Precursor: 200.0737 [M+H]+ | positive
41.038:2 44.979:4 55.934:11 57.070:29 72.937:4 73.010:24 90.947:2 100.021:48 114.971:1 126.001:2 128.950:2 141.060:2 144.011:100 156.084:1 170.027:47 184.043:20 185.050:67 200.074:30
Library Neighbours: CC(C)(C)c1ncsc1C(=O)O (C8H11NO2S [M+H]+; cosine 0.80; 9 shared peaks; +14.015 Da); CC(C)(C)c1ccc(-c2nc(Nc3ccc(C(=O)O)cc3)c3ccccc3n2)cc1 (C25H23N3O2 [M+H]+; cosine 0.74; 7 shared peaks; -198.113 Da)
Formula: C9H13NO2S
Name: 2-tert-butyl-4-methyl-1,3-thiazole-5-carboxylic acid
Smiles: Cc1nc(C(C)(C)C)sc1C(=O)O
Instrument: Orbitrap ID-X
Collision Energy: NCE 45%
